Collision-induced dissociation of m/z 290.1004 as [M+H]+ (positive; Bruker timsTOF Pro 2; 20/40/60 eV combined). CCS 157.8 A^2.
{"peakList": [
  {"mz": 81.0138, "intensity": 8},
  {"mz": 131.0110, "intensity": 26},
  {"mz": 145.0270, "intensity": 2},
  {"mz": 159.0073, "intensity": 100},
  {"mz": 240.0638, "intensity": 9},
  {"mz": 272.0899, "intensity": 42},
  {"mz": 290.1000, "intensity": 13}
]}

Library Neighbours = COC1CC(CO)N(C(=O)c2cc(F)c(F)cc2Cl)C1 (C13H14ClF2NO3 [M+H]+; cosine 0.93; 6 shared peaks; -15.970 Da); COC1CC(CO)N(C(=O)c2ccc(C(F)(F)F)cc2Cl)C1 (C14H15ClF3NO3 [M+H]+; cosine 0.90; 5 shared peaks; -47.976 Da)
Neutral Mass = 289.0926
Formula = C13H14F3NO3
Fragments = 272.0899 C13H13F3NO2+, 240.0638 C12H9F3NO+, 131.0110 C6H2F3+
Neutral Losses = H2O (water) to 272.0899
Smiles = COC1CC(CO)N(C(=O)c2ccc(F)c(F)c2F)C1
